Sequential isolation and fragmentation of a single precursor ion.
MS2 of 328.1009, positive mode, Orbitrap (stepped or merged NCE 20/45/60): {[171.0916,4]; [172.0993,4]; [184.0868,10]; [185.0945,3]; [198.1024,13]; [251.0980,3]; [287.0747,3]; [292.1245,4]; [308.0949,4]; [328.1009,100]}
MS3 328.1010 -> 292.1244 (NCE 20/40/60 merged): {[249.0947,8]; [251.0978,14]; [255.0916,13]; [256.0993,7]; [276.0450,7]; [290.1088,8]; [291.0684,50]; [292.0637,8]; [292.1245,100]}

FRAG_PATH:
C18H16ClFN3+ -(ClH)-> C18H15FN3+
Q: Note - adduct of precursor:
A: [M+H]+
Q: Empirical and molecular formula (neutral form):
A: C18H15ClFN3
Q: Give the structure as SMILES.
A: c12cc(C)ccc1NC(c1c(F)cccc1Cl)n1nc(C)cc1-2
